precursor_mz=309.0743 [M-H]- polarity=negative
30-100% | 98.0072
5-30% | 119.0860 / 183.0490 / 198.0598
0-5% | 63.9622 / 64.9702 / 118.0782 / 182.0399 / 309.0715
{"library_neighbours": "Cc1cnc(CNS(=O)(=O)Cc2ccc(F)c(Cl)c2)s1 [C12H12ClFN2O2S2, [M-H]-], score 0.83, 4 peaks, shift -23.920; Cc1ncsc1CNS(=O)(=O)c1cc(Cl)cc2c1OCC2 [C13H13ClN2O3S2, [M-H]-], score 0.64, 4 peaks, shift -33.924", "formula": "C14H18N2O2S2", "fragments": "183.0490 C9H11O2S-; 119.0860 C9H11-; 98.0072 C4H4NS-", "rdbe": "7", "groups": "sulfonamide; benzene ring; thiazole", "smiles": "c1(C)cc(C)cc(C)c1S(=O)(=O)NCc1cnc(C)s1", "instrument": "Bruker timsTOF Pro 2", "collision_energy": "40 eV", "ccs": "171.0"}
